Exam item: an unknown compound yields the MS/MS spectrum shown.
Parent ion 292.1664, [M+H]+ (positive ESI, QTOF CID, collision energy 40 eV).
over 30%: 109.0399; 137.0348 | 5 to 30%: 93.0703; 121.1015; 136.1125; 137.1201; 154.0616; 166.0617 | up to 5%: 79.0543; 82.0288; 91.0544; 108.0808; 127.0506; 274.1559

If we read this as [M+H]+, the neutral should be 292.1664 - 1.0073 = 291.1591 Da.
Got 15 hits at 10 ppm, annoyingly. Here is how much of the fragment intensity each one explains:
C8H21N9OS +0.5 ppm, 51%
C15H21N3O3 +2.9 ppm, 100%
C9H22N7O2P +6.4 ppm, 63%
C8H18FN9O2 +8.2 ppm, 63%
C10H19F2N7O -9.6 ppm, 57%
The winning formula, C15H21N3O3, shows a +2.9 ppm deviation and RDBE 7.
Peak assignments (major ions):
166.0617 C7H8N3O2+, loss of C8H14O
154.0616 C6H8N3O2+, loss of C9H14O
137.1201 C9H15N+, loss of C6H7N2O3
137.0348 C6H5N2O2+, loss of C9H17NO
136.1125 C9H14N+, loss of C6H8N2O3
121.1015 C9H13+, loss of C6H9N3O3
109.0399 C5H5N2O+, loss of C10H17NO2
93.0703 C7H9+, loss of C8H13N3O3
79.0543 C6H7+, loss of C9H15N3O3
Structural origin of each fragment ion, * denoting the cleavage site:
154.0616 *N(*)C(=O)c1ncc(OC)cn1
137.1201 *N1CCC2(*)CCCCC2C1
137.0348 *C(=O)c1ncc(OC)cn1
136.1125 *N1CCC2(*)CCCCC2C1
It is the C15H21N3O3 compound drawn as COc1cnc(C(=O)N2CCC3(O)CCCCC3C2)nc1.
